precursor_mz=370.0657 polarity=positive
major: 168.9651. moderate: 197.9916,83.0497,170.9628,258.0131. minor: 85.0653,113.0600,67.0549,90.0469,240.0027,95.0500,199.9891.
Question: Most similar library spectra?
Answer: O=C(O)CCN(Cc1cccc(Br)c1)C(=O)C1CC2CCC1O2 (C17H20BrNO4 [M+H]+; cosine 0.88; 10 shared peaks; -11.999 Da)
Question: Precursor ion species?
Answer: [M+H]+
Question: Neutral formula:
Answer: C16H20BrNO4
Question: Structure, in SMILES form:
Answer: CC1CC(C(=O)N(CCC(=O)O)Cc2cccc(Br)c2)CO1
Question: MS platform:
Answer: Bruker timsTOF Pro 2
Question: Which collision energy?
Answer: 40 eV
Question: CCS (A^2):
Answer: 175.1
